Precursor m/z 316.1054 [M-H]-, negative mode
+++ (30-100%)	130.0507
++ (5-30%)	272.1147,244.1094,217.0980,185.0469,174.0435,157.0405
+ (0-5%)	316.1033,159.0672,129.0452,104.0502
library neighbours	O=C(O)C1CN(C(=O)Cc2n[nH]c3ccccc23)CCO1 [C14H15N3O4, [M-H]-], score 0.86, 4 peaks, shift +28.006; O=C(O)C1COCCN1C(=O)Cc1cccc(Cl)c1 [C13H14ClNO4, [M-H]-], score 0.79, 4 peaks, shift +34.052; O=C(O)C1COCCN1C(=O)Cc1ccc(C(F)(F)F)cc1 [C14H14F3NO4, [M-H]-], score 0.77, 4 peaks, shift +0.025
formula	C14H15N5O4
precursor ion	C14H14N5O4-
fragments	272.1147 C13H14N5O2-, 185.0469 C9H5N4O-, 130.0507 C5H8NO3-
neutral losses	CO2 (carbon dioxide) to 272.1147
groups	carboxylic acid; amide; benzene ring; morpholine
smiles	O=C(O)C1COCCN1C(=O)Cc1ccc(-n2cnnn2)cc1
instrument	Bruker timsTOF Pro 2
collision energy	20 eV
ccs	185.9
